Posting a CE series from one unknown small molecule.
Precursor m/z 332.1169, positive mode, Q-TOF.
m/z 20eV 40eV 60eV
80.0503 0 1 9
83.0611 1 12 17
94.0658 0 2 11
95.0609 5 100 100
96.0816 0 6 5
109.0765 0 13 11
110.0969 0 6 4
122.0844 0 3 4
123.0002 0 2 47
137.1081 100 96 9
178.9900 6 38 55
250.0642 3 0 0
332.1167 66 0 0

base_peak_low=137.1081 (C8H13N2+); base_peak_high=95.0609 (C5H7N2+)
Name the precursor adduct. [M+H]+. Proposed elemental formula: C17H18ClN3O2. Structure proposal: CC(C)C(NC(=O)c1c(Cl)oc2ccccc12)c1cnn(C)c1.
